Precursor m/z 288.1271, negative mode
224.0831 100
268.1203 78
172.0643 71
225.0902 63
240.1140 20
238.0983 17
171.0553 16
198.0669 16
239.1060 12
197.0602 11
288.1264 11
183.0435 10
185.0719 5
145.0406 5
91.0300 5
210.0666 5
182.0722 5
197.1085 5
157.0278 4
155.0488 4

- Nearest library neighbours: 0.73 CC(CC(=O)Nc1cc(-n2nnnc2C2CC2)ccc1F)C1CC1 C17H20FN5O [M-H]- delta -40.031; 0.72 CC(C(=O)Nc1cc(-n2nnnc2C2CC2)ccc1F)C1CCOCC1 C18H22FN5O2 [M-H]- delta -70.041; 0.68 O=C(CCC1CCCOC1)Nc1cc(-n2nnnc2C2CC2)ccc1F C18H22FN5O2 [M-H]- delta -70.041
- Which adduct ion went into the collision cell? [M-H]-
- Anyone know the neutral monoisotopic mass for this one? 289.1339
- Formula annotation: C14H16FN5O
- Can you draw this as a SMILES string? CC(C)C(=O)Nc1cc(-n2nnnc2C2CC2)ccc1F
- MS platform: Bruker timsTOF Pro 2
- Collision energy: stepped 20/40/60 eV
